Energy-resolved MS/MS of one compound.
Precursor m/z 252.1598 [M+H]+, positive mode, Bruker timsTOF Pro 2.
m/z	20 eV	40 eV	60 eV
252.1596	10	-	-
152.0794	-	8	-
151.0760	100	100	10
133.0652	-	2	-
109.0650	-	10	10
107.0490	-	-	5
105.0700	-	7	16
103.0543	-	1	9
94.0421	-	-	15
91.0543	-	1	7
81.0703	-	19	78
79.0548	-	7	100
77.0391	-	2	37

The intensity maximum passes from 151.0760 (C9H11O2+) at low energy to 79.0548 (C6H7+) at high energy.
fragments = 151.0760 C9H11O2+, 105.0700 C8H9+, 94.0421 C6H6O+, 81.0703 C6H9+, 79.0548 C6H7+, 77.0391 C6H5+
formula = C14H21NO3
smiles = Cc1oc(C(C)C)cc1C(=O)NCC1CCCO1
